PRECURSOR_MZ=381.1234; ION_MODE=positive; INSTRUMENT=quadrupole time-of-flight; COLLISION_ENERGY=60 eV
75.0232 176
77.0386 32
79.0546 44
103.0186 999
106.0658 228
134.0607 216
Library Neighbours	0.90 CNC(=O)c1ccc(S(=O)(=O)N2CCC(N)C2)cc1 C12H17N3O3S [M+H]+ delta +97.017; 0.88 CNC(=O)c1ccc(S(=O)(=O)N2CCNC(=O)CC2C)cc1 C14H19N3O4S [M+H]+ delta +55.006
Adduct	[M+H]+
Candidate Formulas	C16H20N4O5S (+1.8 ppm), C11H24Cl2F2N6S (+8.7 ppm), C13H22ClFN6O2S (-9.5 ppm); 148 CHNOPSFCl formulas within 10 ppm
Formula	C16H20N4O5S
Fragments	134.0607 C8H8NO+, 106.0658 C7H8N+, 103.0186 C7H3O+
Groups	amide, methoxy, sulfonamide, benzene ring, pyrrolidine
Smiles	CNC(=O)c1ccc(S(=O)(=O)N2CC(OC)CC2c2nc(C)no2)cc1
